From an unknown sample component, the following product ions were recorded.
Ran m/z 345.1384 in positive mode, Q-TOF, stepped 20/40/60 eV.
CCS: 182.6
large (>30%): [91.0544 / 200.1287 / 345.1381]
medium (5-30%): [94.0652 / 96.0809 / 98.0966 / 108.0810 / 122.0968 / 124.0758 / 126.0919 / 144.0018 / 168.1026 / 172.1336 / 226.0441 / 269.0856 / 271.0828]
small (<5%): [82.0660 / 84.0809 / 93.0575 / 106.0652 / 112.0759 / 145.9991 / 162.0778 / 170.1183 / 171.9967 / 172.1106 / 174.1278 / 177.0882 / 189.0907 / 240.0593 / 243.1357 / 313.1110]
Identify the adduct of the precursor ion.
[M+H]+
Which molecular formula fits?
C16H22ClFN2O3
Predicted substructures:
amide; alcohol; methoxy; tertiary amine; benzene ring; piperidine; aryl fluoride
Identify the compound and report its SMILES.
COCC(O)CN1CCC(C(=O)Nc2ccc(F)c(Cl)c2)CC1
